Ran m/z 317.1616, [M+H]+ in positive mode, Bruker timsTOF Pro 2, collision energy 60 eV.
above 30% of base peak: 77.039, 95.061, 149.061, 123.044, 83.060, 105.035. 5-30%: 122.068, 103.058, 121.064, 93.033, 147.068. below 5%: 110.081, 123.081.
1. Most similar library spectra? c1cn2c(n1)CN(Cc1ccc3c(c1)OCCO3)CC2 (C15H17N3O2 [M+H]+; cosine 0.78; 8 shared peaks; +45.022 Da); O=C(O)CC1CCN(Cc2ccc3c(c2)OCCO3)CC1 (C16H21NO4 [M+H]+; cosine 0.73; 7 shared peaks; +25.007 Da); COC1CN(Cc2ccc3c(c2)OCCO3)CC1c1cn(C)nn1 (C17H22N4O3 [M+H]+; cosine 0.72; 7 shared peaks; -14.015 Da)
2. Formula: C16H20N4O3
3. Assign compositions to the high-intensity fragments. 149.061 C9H9O2+; 123.044 C7H7O2+; 95.061 C5H7N2+; 83.060 C4H7N2+; 77.039 C6H5+
4. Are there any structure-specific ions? 77.039 = phenyl
5. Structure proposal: CN(Cc1cnn(C)c1)C(=O)NCc1ccc2c(c1)OCCO2
